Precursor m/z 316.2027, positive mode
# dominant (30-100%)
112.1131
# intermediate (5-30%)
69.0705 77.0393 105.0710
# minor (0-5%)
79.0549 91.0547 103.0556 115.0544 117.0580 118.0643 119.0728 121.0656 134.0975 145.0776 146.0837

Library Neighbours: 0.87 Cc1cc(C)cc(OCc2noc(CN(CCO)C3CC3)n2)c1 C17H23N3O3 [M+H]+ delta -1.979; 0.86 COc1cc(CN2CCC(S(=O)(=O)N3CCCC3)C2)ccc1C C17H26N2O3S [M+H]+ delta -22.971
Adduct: [M+H]+
Neutral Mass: 315.1947
Formula: C18H25N3O2
Groups: tertiary amine, benzene ring
Smiles: Cc1cc(C)cc(OCc2noc(CN(C)C3CCCC3)n2)c1
Name: N-({3-[(3,5-dimethylphenoxy)methyl]-1,2,4-oxadiazol-5-yl}methyl)-N-methylcyclopentanamine
Instrument: Bruker timsTOF Pro 2
Collision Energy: 60 eV
Ccs: 176.7
